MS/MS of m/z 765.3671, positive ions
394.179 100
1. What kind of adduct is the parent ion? [2M+Na]+
2. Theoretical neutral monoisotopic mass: 371.1897
3. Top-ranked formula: C22H26FNO3
4. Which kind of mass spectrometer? Bruker timsTOF Pro 2
5. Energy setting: 20 eV
6. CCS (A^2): 268.7
